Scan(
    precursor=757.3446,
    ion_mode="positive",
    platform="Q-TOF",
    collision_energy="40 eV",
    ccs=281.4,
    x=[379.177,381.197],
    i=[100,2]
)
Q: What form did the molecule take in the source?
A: [2M+H]+
Q: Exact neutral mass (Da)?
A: 378.1692
Q: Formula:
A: C21H22N4O3
Q: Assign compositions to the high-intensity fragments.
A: 379.177 C21H23N4O3+
Q: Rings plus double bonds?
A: 13
